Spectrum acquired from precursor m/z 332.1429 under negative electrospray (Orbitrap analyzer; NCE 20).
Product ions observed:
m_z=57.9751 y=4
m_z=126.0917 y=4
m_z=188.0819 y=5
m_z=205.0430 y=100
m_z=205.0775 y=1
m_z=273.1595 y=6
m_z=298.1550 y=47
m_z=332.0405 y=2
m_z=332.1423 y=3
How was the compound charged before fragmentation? [M-H]-. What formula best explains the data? C17H23N3O2S. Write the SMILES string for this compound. CCC(=O)Nc1cccc(NC(=S)NC(=O)C2CCCCC2)c1.
